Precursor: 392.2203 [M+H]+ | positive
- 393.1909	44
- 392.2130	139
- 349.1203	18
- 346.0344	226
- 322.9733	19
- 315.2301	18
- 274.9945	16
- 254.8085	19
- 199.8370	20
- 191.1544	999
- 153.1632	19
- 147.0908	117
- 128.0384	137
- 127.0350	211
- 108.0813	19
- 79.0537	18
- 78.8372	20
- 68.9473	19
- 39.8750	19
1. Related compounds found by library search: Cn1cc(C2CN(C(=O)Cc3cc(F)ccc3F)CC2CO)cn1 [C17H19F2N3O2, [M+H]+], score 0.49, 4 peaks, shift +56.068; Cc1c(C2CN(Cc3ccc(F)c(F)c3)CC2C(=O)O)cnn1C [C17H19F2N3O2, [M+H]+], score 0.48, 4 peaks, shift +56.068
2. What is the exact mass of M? 391.2121
3. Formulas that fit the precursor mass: C21H25N7O (+2.5 ppm), C17H30FN3O6 (+3.0 ppm), C13H29N9O3S (+4.1 ppm), C21H30FN3OS (+9.4 ppm); 56 CHNOPSFCl formulas within 10 ppm
4. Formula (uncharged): C21H25N7O
5. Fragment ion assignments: 191.1544 C12H19N2+; 147.0908 C9H11N2+
6. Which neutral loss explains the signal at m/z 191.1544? C9H7N5O
7. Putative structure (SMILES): C1(CC)CN(c2ccccc2)CCN1C(=O)NCc1cccnc1-n1cncn1
8. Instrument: Bruker timsTOF Pro 2
9. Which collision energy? stepped 20/40/60 eV
10. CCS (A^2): 184.1
